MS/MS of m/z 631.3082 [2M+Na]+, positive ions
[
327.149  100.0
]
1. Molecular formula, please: C17H21FN2O2
2. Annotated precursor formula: C34H42F2N4NaO4+
3. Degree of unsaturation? 8
4. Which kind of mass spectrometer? Bruker timsTOF Pro 2
5. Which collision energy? 40 eV
6. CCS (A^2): 240.9
